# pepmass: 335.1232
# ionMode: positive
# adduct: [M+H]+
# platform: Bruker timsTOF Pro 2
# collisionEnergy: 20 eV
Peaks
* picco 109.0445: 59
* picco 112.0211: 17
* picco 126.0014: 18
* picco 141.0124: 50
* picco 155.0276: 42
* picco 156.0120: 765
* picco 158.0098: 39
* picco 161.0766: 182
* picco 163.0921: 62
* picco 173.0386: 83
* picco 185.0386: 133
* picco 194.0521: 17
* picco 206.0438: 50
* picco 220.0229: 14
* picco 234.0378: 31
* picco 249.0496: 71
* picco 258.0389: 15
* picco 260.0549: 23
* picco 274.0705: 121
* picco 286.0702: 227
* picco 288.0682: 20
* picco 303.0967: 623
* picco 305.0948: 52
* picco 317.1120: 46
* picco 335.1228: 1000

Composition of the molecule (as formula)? C17H19FN2O2S. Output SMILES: COCc1nc(C(=O)N2CCCCC2c2ccc(F)cc2)cs1.
